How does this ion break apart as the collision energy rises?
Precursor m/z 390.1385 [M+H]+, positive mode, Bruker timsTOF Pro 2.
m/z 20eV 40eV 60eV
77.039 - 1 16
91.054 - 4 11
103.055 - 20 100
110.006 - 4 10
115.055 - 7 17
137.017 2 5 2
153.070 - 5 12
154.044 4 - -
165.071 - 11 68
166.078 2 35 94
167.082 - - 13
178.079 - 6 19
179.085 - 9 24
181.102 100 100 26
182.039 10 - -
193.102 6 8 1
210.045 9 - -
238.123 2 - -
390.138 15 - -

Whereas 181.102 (C14H13+) is the most intense fragment under gentle conditions, 103.055 (C8H7+) prevails under harsh ones.
Fragments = 181.102 C14H13+; 179.085 C14H11+; 103.055 C8H7+; 91.054 C7H7+; 77.039 C6H5+
Formula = C21H19N5OS
Smiles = C(c1ccccc1)C(NC(=O)Cn1nnc(-c2cccs2)n1)c1ccccc1
